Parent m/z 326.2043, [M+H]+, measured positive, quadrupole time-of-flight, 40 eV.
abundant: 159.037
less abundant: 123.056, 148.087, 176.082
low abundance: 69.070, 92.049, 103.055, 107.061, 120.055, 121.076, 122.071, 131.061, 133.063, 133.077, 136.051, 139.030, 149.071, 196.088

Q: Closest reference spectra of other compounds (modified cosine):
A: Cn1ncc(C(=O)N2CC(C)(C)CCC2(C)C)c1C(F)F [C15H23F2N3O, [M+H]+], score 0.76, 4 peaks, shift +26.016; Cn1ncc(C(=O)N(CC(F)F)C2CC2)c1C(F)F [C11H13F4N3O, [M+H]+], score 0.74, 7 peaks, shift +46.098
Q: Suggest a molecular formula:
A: C17H25F2N3O
Q: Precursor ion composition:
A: C17H26F2N3O+
Q: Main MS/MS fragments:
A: 196.088 C9H11FN3O+, 176.082 C9H10N3O+, 159.037 C6H5F2N2O+, 139.030 C6H4FN2O+, 123.056 C6H7N2O+, 69.070 C5H9+
Q: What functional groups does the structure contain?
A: amide; pyrazole
Q: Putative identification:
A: N-cyclopropyl-5-(difluoromethyl)-N-(4-ethylcyclohexyl)-1-methyl-1H-pyrazole-4-carboxamide
Q: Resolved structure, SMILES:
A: CCC1CCC(N(C(=O)c2cnn(C)c2C(F)F)C2CC2)CC1
